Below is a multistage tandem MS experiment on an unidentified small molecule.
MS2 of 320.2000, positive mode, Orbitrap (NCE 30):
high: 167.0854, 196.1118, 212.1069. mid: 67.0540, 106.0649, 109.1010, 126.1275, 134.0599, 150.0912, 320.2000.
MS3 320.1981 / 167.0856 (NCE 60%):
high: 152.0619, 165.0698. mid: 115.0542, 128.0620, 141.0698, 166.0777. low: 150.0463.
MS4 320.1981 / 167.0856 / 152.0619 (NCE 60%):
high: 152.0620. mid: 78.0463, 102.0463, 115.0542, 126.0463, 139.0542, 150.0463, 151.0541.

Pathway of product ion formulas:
C22H26NO+, minus C9H15NO gives C13H11+, minus CH3 gives C12H8+
Question: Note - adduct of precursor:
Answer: [M+H]+
Question: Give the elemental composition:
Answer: C22H25NO
Question: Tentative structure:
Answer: O=C(NCCC1=CCCCC1)C(c1ccccc1)c1ccccc1
